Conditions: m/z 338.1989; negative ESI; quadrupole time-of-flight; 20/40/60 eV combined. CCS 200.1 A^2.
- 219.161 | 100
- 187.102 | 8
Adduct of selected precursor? [M-H]-. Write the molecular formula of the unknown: C19H25N5O. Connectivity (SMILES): c1(CC(=O)N2CC(c3nc(C(C)C)n[nH]3)C(C3CC3)C2)ccncc1.
